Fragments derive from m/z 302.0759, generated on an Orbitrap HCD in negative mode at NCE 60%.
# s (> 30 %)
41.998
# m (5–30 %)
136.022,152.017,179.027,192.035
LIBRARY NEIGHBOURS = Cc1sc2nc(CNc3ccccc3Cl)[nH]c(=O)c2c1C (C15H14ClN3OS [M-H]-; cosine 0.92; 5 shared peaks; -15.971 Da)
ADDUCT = [M-H]-
FORMULA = C15H14FN3OS
PRECURSOR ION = C15H13FN3OS-
FRAGMENTS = 192.035 C9H8N2OS-; 179.027 C8H7N2OS-; 41.998 CNO-
DIAGNOSTIC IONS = 41.998 = cyanate
GROUPS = aniline nitrogen; benzene ring; thiophene; pyrimidine; aryl fluoride
SMILES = Cc1sc2nc(CNc3ccc(F)cc3)[nH]c(=O)c2c1C
